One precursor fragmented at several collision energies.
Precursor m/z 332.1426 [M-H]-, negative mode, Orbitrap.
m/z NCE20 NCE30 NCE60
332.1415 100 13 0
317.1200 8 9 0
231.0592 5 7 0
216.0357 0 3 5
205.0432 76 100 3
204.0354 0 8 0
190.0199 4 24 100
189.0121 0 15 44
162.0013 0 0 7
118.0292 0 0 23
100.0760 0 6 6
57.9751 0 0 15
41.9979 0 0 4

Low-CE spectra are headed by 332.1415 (C17H22N3O2S-); high-CE spectra are headed by 190.0199 (C9H6N2OS-).
Which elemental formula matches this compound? C17H23N3O2S
SMILES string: COc1ccc(-c2cnc(SCCNC(=O)C(C)(C)C)[nH]2)cc1
